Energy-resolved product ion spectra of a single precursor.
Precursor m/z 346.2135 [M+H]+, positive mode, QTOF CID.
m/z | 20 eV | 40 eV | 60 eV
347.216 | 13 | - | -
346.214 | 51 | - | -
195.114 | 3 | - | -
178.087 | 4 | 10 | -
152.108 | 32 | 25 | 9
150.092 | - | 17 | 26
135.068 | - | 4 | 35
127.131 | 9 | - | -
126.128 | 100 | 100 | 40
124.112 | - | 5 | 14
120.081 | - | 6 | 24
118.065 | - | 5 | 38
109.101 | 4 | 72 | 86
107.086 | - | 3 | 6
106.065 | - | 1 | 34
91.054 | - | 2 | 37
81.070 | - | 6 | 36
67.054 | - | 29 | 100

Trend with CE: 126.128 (C8H16N+) dominant early, 67.054 (C5H7+) dominant late.
- Molecular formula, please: C19H27N3O3
- Annotated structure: COCC(=O)Nc1cccc(CNC(=O)N2CCCC3CCCC32)c1
